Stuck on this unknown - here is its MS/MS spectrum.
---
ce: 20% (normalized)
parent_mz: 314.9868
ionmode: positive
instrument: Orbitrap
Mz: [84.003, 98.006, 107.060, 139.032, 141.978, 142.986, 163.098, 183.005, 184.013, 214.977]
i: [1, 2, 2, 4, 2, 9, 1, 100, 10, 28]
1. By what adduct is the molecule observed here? [M+H]+
2. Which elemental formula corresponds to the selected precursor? C10H11N4S4+
3. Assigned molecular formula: C10H10N4S4
4. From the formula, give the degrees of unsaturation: 8
5. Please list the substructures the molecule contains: thioether, alkyne
6. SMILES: Cc1nnc(SCC#CCSc2nnc(C)s2)s1
